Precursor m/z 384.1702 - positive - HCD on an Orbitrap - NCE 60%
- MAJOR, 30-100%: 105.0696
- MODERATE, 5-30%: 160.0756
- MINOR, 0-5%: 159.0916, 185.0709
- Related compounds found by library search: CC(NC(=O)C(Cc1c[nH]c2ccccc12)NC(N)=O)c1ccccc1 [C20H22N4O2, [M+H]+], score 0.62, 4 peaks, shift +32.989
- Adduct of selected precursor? [M+H]+
- MolecularFormula: C24H21N3O2
- Annotate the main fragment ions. 105.0696 C8H9+
- Please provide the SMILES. Cc1cc(NC(=O)c2cccn(Cc3ccccc3C)c2=O)c2ccccc2n1
